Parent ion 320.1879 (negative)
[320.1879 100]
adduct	[M-H]-
neutral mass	321.1953
candidate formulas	C15H28FNO5 (+0.1 ppm), C19H23N5 (-0.5 ppm), C11H27N7O2S (+1.5 ppm), C16H32FNS2 (-2.6 ppm), C16H24FN5O (-4.1 ppm); 8 CHNOPSFCl formulas within 5 ppm
formula	C19H23N5
precursor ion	C19H22N5-
instrument	Orbitrap ID-X
collision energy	NCE 20
